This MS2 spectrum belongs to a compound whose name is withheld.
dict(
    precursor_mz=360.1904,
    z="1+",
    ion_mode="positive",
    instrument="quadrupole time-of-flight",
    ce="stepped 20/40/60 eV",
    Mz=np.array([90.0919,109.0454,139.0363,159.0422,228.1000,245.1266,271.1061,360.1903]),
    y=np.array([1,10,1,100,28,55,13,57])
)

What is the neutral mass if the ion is [M+H]+? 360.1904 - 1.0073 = 359.1831 Da.
48 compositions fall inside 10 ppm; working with C17H24F3N3O2 (+3.0 ppm; RDBE 6).
The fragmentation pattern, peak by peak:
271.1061 C13H14F3N2O+, loss of C4H11NO
245.1266 C12H16F3N2+, loss of C5H9NO2
228.1000 C12H13F3N+, loss of C5H12N2O2
159.0422 C8H6F3+, loss of C9H19N3O2
The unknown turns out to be 3-[(2R)-1-hydroxybutan-2-yl]-1-(1-{[4-(trifluoromethyl)phenyl]methyl}pyrrolidin-3-yl)urea; its formula is C17H24F3N3O2 and its SMILES is CCC(CO)NC(=O)NC1CCN(Cc2ccc(C(F)(F)F)cc2)C1.
